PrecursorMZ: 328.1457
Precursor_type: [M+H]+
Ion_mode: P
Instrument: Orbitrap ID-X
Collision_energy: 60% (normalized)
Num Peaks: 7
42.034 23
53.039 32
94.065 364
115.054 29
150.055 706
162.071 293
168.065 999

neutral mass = 327.1383
formula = C18H18FN3O2
smiles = Cc1cc(C)c(C(=O)NCCc2c[nH]c3ccc(F)cc23)c(=O)[nH]1
